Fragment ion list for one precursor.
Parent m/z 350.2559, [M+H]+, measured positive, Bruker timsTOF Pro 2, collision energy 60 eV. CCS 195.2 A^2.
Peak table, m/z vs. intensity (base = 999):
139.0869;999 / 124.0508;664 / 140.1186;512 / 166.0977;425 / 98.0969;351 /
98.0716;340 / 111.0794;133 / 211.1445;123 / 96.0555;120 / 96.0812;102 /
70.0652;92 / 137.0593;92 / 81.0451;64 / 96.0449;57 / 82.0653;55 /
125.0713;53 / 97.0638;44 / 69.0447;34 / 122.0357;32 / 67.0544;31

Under [M+H]+, neutral M equals 350.2559 - 1.0073 = 349.2486 Da.
11 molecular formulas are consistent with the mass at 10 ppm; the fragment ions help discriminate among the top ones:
C18H31N5O2 +2.4 ppm, 100%
C13H32ClN9 +4.9 ppm, 70%
C13H29F2N9 -7.9 ppm, 79%
C16H30F3N5 +9.4 ppm, 95%
Checked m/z 211.1445 again - fits C11H19N2O2+ under C18H31N5O2, nothing fits under C16H30F3N5.
Most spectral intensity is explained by C18H31N5O2; it sits at +2.4 ppm with RDBE 6.
Diagnostic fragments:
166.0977 C8H12N3O+, loss of C10H20N2O
140.1186 C7H14N3+, loss of C11H18N2O2
139.0869 C7H11N2O+, loss of C11H21N3O
124.0508 C5H6N3O+, loss of C13H26N2O
98.0969 C6H12N+, loss of C12H20N4O2
Annotation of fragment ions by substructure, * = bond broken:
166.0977 *C(=O)Nc1cc(CCC)nn1C
140.1186 *Nc1cc(CCC)nn1C
139.0869 *CN1CCC(NC(*)=O)CC1
124.0508 *C(=O)Nc1cc(*)nn1C
These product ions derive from CCCc1cc(NC(=O)NC2CCN(CC3CCOC3)CC2)n(C)n1, molecular formula C18H31N5O2.
